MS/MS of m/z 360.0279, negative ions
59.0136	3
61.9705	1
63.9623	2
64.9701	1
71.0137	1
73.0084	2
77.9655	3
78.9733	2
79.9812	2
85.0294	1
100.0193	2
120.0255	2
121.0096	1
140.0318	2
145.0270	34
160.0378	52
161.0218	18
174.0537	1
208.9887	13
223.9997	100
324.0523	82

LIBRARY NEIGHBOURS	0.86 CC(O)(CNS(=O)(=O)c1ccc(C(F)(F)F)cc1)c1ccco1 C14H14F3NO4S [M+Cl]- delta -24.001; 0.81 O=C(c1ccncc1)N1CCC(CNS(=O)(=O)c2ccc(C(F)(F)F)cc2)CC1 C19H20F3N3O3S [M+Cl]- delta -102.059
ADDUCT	[M+Cl]-
CANDIDATE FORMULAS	C9H13ClFN5O5 (-1.3 ppm), C12H14F3NO4S (-3.3 ppm), C9H9FN9O2P (-4.9 ppm), C8H10F3N7O2S (+5.0 ppm); 43 CHNOPSFCl formulas within 5 ppm
FORMULA	C12H14F3NO4S
PRECURSOR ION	C12H14ClF3NO4S-
SMILES	O=S(=O)(NCC1(O)CCOC1)c1ccc(C(F)(F)F)cc1
INSTRUMENT	Orbitrap ID-X, MSn scans merged into one pseudo-MS2
COLLISION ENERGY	merged NCE 15/20/40/60
